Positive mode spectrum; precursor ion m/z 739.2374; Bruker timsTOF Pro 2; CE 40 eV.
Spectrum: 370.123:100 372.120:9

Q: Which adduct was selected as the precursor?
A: [2M+H]+
Q: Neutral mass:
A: 369.1147
Q: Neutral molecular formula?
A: C19H19N3O3S
Q: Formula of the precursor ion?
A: C38H39N6O6S2+
